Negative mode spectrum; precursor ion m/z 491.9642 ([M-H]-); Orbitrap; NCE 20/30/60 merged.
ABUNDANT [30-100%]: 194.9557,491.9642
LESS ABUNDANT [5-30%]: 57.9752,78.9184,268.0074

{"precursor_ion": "C22H11BrN3O4S-", "fragments": "194.9557 C7H4BrN2-, 78.9184 Br-, 57.9752 CNS-", "formula": "C22H12BrN3O4S", "rdbe": "18", "groups": "lactam, imide, thioether, benzene ring, furan, aryl bromide", "smiles": "N=C1SC(=Cc2ccc(-c3ccc4c(c3)C(=O)NC4=O)o2)C(=O)N1c1ccc(Br)cc1", "name": "Bioymifi"}
